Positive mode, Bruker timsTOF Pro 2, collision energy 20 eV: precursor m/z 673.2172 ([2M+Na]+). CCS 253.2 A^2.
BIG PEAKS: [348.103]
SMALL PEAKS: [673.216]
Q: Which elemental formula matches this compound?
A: C19H19NO2S
Q: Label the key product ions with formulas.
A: 348.103 C19H19NNaO2S+
